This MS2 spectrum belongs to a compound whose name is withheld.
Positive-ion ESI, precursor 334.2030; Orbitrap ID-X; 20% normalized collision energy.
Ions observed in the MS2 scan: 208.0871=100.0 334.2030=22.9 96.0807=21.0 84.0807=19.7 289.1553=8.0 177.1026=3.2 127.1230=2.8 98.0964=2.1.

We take [M+H]+, so the intact neutral weighs 334.2030 - 1.0073 = 333.1957 Da.
Formula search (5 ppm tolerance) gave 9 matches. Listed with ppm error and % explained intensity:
C20H23N5 +1.1 ppm, 93%
C12H24F5N5 +1.6 ppm, 80%
C12H27N7O2S +3.1 ppm, 93%
Tied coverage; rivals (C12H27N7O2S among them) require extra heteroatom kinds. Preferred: C20H23N5, +1.1 ppm, RDBE 12.
Fragment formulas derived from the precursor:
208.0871 C13H10N3+, loss of C7H14N2
96.0807 C6H10N+, loss of C14H14N4
84.0807 C5H10N+, loss of C15H14N4
Fragment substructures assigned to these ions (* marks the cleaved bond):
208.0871 *c1nc(-c2cccnc2)nc2ccccc12
96.0807 *CC1CCN(C)C1
84.0807 *C1CCN(C)C1
Final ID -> C1CC(CN(C)c2nc(-c3cccnc3)nc3ccccc23)CN1C | C20H23N5
